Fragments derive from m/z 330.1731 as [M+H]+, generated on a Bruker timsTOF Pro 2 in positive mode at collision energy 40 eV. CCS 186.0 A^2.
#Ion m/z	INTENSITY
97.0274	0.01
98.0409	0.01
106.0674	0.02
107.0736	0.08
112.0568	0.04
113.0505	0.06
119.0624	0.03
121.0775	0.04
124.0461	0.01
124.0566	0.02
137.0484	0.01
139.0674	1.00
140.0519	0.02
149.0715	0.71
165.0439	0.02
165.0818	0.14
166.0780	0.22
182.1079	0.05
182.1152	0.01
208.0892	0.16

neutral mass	329.1652
candidate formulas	C17H20FN5O (+1.9 ppm), C15H25FN3O2P (-3.1 ppm), C20H19N5 (+5.4 ppm); 34 CHNOPSFCl formulas within 10 ppm
formula	C17H20FN5O
smiles	Cc1cnccc1CNC(=O)N1CCN(c2ncccc2F)CC1
name	4-(3-fluoropyridin-2-yl)-N-[(3-methylpyridin-4-yl)methyl]piperazine-1-carboxamide
